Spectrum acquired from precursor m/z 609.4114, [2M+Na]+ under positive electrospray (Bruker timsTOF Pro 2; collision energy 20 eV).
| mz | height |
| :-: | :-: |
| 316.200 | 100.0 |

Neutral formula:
C16H27N3O2
Interpreted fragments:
316.200 C16H27N3NaO2+
